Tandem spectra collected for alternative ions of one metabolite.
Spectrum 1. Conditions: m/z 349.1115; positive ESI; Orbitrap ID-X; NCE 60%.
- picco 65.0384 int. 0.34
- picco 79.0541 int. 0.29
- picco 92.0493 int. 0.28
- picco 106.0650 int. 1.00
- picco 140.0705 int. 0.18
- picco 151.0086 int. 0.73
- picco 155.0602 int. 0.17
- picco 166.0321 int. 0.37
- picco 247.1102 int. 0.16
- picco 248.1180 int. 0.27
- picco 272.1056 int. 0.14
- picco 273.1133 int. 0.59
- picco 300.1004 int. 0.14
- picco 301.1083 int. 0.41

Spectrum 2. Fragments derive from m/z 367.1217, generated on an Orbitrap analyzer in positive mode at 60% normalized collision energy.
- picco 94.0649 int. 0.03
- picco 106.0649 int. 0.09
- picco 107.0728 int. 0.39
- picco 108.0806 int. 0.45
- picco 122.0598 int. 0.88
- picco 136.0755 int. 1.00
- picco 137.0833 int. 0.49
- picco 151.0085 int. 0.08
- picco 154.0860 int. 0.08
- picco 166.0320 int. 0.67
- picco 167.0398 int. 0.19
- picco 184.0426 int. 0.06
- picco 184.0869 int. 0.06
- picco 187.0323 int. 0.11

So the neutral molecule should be 366.1148 from 349.1115 as [M+H-H2O]+, 366.1144 from 367.1217 as [M+H]+.
FORMULA	C19H18N4O2S
FRAGMENTS	from the [M+H]+ precursor, 166.0320 C8H8NOS+, 137.0833 C8H11NO+, 136.0755 C8H10NO+, 122.0598 C7H8NO+, 108.0806 C7H10N+
SMILES	COc1ccnc(C[S+]([O-])c2nc3ccc(-n4cccc4)cc3[nH]2)c1C
NAME	(4-methoxy-3-methylpyridin-2-yl)methyl-oxido-(5-pyrrol-1-yl-1H-benzimidazol-2-yl)sulfanium
